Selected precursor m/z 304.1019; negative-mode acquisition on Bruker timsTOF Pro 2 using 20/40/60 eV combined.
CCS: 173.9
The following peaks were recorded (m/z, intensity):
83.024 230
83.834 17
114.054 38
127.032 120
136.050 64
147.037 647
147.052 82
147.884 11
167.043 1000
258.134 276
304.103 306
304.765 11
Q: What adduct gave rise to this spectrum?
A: [M-H]-
Q: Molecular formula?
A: C14H13F2N5O
Q: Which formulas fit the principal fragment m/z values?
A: 167.043 C8H5F2N2-, 147.037 C8H4FN2-, 83.024 C3H3N2O-
Q: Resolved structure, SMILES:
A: C1NCC(C#N)C1NC(=O)c1c(C(F)F)nc2ccccn12
